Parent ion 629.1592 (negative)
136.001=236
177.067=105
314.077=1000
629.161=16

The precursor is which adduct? [2M-H]-. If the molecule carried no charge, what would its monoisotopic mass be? 315.0831. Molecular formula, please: C13H12F3N3O3. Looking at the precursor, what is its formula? C26H23F6N6O6-. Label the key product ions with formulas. 177.067 C9H9N2O2-, 136.001 C4HF3NO-. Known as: 5-hydroxy-N-{2-[5-(trifluoromethyl)-1,2-oxazol-3-yl]propan-2-yl}pyridine-3-carboxamide. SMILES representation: CC(C)(NC(=O)c1cncc(O)c1)c1cc(C(F)(F)F)on1. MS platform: Bruker timsTOF Pro 2. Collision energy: 20/40/60 eV combined. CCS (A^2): 230.4.
